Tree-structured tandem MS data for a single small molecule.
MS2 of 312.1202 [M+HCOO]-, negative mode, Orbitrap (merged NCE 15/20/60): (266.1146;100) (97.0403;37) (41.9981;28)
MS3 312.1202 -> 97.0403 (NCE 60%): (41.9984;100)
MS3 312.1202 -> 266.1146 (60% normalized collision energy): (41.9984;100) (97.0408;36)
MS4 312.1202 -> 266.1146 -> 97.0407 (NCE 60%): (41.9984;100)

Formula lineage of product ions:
C13H18N3O6- -(C9H13NO5)-> C4H5N2O-
C13H18N3O6- -(CH2O2)-> C12H16N3O4- -(C8H11NO3)-> C4H5N2O-
{"formula": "C12H17N3O4", "smiles": "Cc1cc(NC(=O)NCC2CC3COCC3O2)on1", "name": "rac-1-{[(3aR,6aR)-hexahydrofuro[2,3-c]furan-2-yl]methyl}-3-(3-methyl-1,2-oxazol-5-yl)urea"}
